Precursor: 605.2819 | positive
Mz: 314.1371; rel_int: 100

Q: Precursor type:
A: [2M+Na]+
Q: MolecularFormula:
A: C16H21NO4
Q: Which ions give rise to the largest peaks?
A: 314.1371 C16H21NNaO4+
Q: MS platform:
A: Bruker timsTOF Pro 2
Q: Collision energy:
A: 40 eV
Q: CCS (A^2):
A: 245.4
